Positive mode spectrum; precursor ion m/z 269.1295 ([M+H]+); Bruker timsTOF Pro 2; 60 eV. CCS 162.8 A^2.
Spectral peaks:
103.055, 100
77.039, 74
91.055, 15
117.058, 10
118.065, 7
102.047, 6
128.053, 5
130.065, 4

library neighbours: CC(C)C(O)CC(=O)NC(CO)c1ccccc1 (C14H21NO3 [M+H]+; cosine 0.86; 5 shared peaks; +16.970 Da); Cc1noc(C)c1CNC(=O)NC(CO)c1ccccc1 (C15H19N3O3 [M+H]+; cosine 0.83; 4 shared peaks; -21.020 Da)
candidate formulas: C13H17FN2O3 (-0.4 ppm), C9H16N8S (+1.3 ppm), C16H16N2O2 (+3.9 ppm), C12H22ClFO3 (-7.2 ppm), C9H13FN8O (+9.7 ppm); 20 CHNOPSFCl formulas within 10 ppm
formula: C16H16N2O2
smiles: O=C(Nc1noc2c1CCCC2)C1Cc2ccccc21
name: N-(4,5,6,7-tetrahydro-1,2-benzoxazol-3-yl)bicyclo[4.2.0]octa-1,3,5-triene-7-carboxamide
